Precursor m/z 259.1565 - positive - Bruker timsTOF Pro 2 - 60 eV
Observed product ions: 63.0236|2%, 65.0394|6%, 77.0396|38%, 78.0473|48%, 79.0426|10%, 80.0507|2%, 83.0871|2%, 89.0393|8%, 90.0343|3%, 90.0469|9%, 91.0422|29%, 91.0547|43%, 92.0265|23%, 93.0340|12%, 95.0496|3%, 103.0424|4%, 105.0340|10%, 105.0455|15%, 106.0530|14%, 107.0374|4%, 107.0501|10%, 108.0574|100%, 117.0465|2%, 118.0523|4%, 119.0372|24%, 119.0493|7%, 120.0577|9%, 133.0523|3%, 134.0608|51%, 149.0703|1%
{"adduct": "[M+H]+", "formula": "C14H18N4O", "smiles": "COc1cccc(-c2nnn(CC3CCCC3)n2)c1"}
